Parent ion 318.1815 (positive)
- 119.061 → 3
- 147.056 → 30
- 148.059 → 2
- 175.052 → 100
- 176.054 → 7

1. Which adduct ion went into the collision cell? [M+H]+
2. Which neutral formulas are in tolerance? C8H25FN7O3P (+0.5 ppm), C17H23N3O3 (+0.9 ppm), C15H28NO4P (-4.3 ppm), C12H23F4N3O2 (+5.0 ppm), C15H22F3N3O (+8.6 ppm); 23 CHNOPSFCl formulas within 10 ppm
3. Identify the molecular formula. C17H23N3O3
4. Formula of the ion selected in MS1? C17H24N3O3+
5. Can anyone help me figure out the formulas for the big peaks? 175.052 C9H7N2O2+, 147.056 C8H7N2O+
6. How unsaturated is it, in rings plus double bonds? 8
7. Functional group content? amide, methoxy, furan, pyrazole
8. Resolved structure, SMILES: COCC1CCCCN(C(=O)c2cn(C)nc2-c2ccoc2)C1
9. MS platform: Bruker timsTOF Pro 2
10. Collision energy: 40 eV
11. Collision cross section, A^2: 172.5
